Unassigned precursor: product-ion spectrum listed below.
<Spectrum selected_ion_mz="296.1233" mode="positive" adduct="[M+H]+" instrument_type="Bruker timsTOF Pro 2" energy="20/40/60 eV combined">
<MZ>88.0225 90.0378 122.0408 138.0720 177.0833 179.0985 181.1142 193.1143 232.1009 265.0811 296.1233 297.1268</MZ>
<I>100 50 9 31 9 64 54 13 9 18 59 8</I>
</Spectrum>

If [M+H]+ is correct, the neutral compound is 296.1233 - 1.0073 = 295.1160 Da.
Elemental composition C14H18FN3OS (+1.9 ppm, RDBE 7), picked from 30 formulas within 10 ppm.
The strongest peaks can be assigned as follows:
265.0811 C13H14FN2OS+, loss of CH5N
193.1143 C11H14FN2+, loss of C3H5NOS
181.1142 C10H14FN2+, loss of C4H5NOS
179.0985 C10H12FN2+, loss of C4H7NOS
138.0720 C8H9FN+, loss of C6H10N2OS
90.0378 C3H8NS+, loss of C11H11FN2O
88.0225 C3H6NS+, loss of C11H13FN2O
Substructures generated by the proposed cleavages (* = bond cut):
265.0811 *SCC(*)C(=O)N1CCN(c2ccccc2F)CC1
181.1142 *N1CCN(c2ccccc2F)CC1
179.0985 *N1CCN(c2ccccc2F)CC1
90.0378 *C1CSCN1
Record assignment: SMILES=C1CN(C(=O)C2CSCN2)CCN1c1ccccc1F; formula=C14H18FN3OS
